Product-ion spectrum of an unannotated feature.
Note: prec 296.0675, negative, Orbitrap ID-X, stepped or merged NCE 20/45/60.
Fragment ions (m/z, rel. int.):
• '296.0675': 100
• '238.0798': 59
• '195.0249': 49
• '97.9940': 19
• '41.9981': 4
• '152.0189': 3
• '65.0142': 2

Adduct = [M-H]-
Precursor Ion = C13H12F2N3OS-
Formula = C13H13F2N3OS
Smiles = N(CCC)c1c(F)cc(C(=O)Nc2nccs2)cc1F
